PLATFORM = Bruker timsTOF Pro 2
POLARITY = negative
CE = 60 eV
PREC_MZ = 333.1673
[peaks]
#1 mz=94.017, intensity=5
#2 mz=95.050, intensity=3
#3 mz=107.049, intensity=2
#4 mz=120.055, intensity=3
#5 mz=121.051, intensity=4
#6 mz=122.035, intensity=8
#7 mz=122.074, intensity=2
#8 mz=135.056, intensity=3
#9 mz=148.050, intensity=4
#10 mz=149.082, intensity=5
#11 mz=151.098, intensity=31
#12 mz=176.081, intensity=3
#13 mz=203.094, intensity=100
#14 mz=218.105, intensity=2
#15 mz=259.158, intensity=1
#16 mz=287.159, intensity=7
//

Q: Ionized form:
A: [M+HCOO]-
Q: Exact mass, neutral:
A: 288.1699
Q: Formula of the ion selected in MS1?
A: C15H21N6O3-
Q: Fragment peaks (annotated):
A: 203.094 C10H11N4O-, 151.098 C7H11N4-, 149.082 C7H9N4-, 148.050 C7H6N3O-, 122.035 C5H4N3O-
Q: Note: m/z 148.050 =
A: C7H6N3O-
Q: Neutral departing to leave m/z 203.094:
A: C5H10N2O2
Q: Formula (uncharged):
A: C14H20N6O
Q: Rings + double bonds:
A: 8
Q: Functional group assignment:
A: amide, piperidine, pyrazole
Q: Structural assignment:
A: CC(C)n1cnnc1C1CCN(C(=O)c2cn[nH]c2)CC1
